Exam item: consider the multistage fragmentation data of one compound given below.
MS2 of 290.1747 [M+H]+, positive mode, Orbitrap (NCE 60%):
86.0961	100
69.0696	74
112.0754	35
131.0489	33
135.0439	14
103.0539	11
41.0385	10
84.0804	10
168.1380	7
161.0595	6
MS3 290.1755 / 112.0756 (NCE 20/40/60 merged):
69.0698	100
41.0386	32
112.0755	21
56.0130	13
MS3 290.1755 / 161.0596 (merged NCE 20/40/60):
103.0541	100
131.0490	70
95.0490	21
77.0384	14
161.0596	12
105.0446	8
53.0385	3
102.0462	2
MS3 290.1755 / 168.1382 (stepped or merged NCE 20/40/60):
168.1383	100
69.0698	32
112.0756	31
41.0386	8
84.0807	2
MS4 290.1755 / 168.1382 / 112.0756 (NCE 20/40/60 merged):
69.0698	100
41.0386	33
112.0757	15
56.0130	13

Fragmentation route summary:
C17H24NO3+, minus C11H14O2 gives C6H10NO+
C17H24NO3+, minus C7H15NO gives C10H9O2+
C17H24NO3+, minus C7H6O2 gives C10H18NO+, minus C4H8 gives C6H10NO+
{"formula": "C17H23NO3", "class": "Organoheterocyclic compounds / Benzodioxoles", "smiles": "O=C(CCCCc1ccc2c(c1)OCO2)N1CCCCC1", "name": "Tetrahydropiperine"}
